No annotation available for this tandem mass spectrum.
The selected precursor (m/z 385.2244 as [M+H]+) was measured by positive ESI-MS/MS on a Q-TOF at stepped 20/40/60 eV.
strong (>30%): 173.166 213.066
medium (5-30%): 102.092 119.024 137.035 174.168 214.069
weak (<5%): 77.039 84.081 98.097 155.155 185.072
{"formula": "C21H28N4O3", "smiles": "CCC1CN(C(=O)Nc2ccnc(Oc3ccccc3)c2)CCN1CC(C)O", "name": "3-ethyl-4-(2-hydroxypropyl)-N-(2-phenoxypyridin-4-yl)piperazine-1-carboxamide"}
